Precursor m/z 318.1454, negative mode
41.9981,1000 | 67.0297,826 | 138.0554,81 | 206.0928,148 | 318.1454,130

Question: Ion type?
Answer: [M-H]-
Question: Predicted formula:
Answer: C16H21N3O4
Question: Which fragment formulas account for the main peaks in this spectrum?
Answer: 206.0928 C10H12N3O2-, 138.0554 C7H8NO2-, 67.0297 C3H3N2-, 41.9981 CNO-
Question: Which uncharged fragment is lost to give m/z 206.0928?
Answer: C6H8O2
Question: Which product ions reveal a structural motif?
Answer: 41.9981 = cyanate
Question: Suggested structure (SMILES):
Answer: COCc1ccc(C(=O)NC2CC(Cn3ccnc3)CC2O)o1
Question: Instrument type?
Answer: Orbitrap ID-X
Question: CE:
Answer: NCE 30
